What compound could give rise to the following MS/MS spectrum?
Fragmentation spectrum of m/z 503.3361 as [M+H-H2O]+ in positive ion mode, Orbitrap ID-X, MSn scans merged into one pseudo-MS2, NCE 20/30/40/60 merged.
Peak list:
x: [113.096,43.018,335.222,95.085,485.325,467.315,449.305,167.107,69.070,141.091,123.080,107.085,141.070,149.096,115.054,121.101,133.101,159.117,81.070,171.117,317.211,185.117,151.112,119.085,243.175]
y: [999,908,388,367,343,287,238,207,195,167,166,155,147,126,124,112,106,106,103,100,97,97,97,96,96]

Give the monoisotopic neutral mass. 520.3400. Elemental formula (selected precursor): C30H47O6+. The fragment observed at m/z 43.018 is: C2H3O+. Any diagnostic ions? 69.070 = prenyl cation. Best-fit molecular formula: C30H48O7. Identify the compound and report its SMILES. OC1CC2C(=CCC3C2(C)C(=O)CC2(C)C(C(C)(O)C(=O)CCC(C)(C)O)C(O)CC32C)C(C)(C)C1O. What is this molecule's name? Cucurbitacin IIb.
